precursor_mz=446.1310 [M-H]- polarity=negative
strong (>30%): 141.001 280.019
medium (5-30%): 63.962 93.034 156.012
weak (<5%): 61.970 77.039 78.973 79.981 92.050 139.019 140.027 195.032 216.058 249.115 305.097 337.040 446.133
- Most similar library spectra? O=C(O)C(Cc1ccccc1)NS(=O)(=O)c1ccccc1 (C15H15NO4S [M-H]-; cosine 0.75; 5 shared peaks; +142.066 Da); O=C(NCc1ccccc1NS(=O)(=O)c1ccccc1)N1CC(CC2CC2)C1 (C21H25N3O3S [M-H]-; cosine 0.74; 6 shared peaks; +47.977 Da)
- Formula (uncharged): C22H26ClN3O3S
- Which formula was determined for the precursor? C22H25ClN3O3S-
- Chemical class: Benzenoids > Benzene and substituted derivatives > Sulfanilides
- Connectivity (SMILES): Cc1cc(Cl)ccc1N(CC(=O)NN=C1CCCCCC1)S(=O)(=O)c1ccccc1
- Instrument: Orbitrap ID-X, MSn scans merged into one pseudo-MS2
- Energy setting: stepped or merged NCE 20/30/40/60
